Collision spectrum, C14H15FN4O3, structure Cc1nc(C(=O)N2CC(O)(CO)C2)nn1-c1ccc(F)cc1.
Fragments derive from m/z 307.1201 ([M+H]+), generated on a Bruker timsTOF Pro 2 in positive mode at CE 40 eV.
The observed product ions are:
83.030 3
95.029 3 C6H4F+
123.036 2
135.036 36
163.031 4
204.057 100 C10H7FN3O+
222.068 13
